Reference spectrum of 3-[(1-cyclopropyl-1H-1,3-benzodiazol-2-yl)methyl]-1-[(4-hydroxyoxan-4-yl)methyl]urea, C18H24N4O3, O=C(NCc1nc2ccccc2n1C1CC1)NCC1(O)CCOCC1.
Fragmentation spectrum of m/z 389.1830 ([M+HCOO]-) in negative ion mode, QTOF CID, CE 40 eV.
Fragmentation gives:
-----
156.0662(1000)
130.0865(501)
117.0450(354)
212.0830(303)
146.0724(227)
157.0774(186)
211.0991(127)
343.1791(126)
72.0448(74)
130.0548(37)
325.1658(29)
-----
CCS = 194.0
